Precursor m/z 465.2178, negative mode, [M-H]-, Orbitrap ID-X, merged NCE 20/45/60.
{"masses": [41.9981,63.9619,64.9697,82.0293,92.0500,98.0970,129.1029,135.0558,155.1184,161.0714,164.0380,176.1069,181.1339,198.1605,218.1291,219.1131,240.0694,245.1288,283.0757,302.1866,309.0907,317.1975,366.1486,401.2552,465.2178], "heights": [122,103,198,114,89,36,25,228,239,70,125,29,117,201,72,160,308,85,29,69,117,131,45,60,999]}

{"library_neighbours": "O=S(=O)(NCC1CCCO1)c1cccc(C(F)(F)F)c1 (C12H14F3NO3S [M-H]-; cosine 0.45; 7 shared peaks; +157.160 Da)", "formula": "C22H34N4O5S", "fragments": "240.0694 C11H14NO3S-, 198.1605 C10H20N3O-, 155.1184 C8H15N2O-, 135.0558 C7H7N2O-, 64.9697 HO2S-", "smiles": "CCC(C)NC(=O)CN1CCN(C(=O)c2ccc(S(=O)(=O)NCC3CCCO3)cc2)CC1"}
